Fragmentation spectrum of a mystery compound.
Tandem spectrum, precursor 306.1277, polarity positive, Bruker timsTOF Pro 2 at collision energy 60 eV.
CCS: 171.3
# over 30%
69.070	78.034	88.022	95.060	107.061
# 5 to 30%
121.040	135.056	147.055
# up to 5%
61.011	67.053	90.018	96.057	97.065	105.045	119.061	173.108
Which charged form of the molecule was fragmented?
[M+H]+
Which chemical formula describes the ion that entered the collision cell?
C15H20N3O2S+
Top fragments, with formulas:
147.055 C8H7N2O+, 135.056 C7H7N2O+, 121.040 C6H5N2O+, 107.061 C6H7N2+, 95.060 C5H7N2+, 88.022 C3H6NS+, 78.034 C5H4N+, 69.070 C5H9+
Going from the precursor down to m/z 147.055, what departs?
C7H13NOS
So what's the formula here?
C15H19N3O2S
Number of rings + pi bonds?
8
2D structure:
O=C(Nc1ccccn1)C1CSCN1C(=O)C1CCCC1
